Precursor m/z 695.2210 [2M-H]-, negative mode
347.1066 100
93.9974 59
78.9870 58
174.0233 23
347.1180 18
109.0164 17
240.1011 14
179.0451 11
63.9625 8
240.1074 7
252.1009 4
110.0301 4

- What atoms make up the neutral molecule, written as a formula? C17H20N2O4S
- Annotated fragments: 174.0233 C6H8NO3S-; 93.9974 CH4NO2S-; 78.9870 CH3O2S-
- What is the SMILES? CS(=O)(=O)NCc1ccc(C(=O)NC2CCCc3ccccc32)o1
- Give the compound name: 5-(methanesulfonamidomethyl)-N-(1,2,3,4-tetrahydronaphthalen-1-yl)furan-2-carboxamide
- Instrument: Bruker timsTOF Pro 2
- CE: 60 eV
- Collision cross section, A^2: 249.2
